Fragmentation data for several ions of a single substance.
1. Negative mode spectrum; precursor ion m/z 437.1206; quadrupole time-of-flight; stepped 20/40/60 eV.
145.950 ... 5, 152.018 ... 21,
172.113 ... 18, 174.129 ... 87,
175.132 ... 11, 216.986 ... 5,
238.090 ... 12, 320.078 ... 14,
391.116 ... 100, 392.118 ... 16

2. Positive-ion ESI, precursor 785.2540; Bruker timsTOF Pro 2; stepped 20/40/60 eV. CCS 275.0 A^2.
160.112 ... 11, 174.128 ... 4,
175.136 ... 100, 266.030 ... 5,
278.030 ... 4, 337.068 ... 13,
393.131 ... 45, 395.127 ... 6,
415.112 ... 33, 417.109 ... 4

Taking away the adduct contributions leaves 392.1224 from 437.1206 as [M+HCOO]-; 392.1234 from 785.2540 as [2M+H]+.
Formula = C19H24N2O3S2
Fragments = from the [M+HCOO]- precursor, 391.116 C19H23N2O3S2-, 320.078 C16H18NO2S2-, 174.129 C12H16N-, 172.113 C12H14N-, 152.018 C7H6NOS-
Smiles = CC(=O)NCc1ccc(S(=O)(=O)N2CCc3cc(C(C)(C)C)ccc32)s1
